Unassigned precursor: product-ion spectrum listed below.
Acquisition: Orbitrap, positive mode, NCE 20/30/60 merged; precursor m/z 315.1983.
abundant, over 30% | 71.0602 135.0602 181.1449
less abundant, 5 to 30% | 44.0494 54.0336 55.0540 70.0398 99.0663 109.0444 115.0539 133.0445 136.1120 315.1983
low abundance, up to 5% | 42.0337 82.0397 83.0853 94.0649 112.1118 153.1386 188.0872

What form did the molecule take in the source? [M+H]+
Elemental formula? C18H23FN4
What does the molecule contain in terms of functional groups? secondary amine; benzene ring; aryl fluoride
Give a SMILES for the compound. Fc1cccc2c1CCC2n1cc(CNC2CCCCC2)nn1
